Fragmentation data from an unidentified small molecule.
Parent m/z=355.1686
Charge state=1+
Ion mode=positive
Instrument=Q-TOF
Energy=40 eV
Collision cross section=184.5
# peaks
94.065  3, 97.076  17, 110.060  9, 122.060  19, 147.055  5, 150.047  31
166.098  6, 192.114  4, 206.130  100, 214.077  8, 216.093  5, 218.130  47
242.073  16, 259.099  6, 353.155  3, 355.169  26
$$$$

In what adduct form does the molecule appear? [M+H]+
Q: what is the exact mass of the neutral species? 354.1604
Precursor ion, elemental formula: C18H20FN6O+
Major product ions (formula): 259.099 C13H12FN4O+; 242.073 C13H9FN3O+; 218.130 C12H16N3O+; 206.130 C11H16N3O+; 192.114 C10H14N3O+; 166.098 C8H12N3O+; 150.047 C7H5FN3+; 147.055 C8H7N2O+
Annotate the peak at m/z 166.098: C8H12N3O+
To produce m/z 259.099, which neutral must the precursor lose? C5H8N2
Best-fit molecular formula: C18H19FN6O
What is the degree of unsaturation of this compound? 12
Functional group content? phenol; aniline nitrogen; nitrile; pyridine; pyrrolidine; pyrimidine; aryl fluoride
Structure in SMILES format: N#Cc1cnc(N2CCC(c3cc(O)nc(N4CCCC4)n3)C2)c(F)c1
Name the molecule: 5-fluoro-6-{3-[6-hydroxy-2-(pyrrolidin-1-yl)pyrimidin-4-yl]pyrrolidin-1-yl}pyridine-3-carbonitrile
